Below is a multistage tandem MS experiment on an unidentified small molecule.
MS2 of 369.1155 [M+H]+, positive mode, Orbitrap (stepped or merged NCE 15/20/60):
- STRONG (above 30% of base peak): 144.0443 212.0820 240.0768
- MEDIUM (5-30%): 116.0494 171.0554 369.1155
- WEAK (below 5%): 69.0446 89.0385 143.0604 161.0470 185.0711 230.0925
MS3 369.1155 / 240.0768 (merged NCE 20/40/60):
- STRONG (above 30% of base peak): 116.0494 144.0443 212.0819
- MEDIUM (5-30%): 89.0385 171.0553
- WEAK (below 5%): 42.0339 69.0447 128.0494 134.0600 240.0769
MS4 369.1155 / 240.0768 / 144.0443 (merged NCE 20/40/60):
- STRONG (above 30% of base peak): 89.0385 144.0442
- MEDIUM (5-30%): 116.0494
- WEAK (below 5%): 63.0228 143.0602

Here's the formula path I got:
C19H15F2N4O2+, minus C6H5F2N gives C13H10N3O2+
{"formula": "C19H14F2N4O2", "smiles": "Cc1nnc(-c2cc3ccccc3n2CC(=O)Nc2ccc(F)cc2F)o1"}
